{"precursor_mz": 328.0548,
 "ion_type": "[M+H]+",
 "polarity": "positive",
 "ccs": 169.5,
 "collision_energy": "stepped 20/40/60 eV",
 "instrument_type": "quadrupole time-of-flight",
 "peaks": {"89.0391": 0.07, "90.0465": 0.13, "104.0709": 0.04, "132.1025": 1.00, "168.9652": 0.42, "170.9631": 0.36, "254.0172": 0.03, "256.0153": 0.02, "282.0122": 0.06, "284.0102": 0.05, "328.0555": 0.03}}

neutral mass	327.0470
precursor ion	C14H19BrNO3+
fragments	282.0122 C12H13BrNO2+; 168.9652 C7H6Br+; 132.1025 C6H14NO2+; 104.0709 C4H10NO2+; 90.0465 C7H6+; 89.0391 C7H5+
neutral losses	C2H6O (ethanol) to 282.0122
formula	C14H18BrNO3
rdbe	6
groups	ester; amide; benzene ring; aryl bromide
smiles	CCOC(=O)CN(CC)C(=O)Cc1ccc(Br)cc1
